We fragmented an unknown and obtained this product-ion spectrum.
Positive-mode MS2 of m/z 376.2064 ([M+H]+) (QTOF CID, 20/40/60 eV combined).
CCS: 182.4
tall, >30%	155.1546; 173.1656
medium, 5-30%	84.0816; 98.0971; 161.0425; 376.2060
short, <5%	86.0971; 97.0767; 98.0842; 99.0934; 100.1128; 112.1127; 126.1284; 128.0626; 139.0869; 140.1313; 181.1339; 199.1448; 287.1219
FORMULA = C20H29N3O2S
SMILES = CC1CN(C(=O)NCCc2csc3ccccc23)CCN1CC(C)(C)O
